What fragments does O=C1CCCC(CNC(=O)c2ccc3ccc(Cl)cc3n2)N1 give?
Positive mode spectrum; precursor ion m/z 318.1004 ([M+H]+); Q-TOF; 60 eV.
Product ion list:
mz: 84.0816, 99.0239, 126.0349, 127.0424, 135.0005, 154.0412, 162.0113, 180.0215, 189.0222, 242.0488
Height: 3, 3, 9, 16, 4, 3, 100, 2, 4, 4
ann: C5H10N+, -, C9H4N+, C9H5N+, -, -, C9H5ClN+, -, C10H6ClN2+, C13H9ClN3+
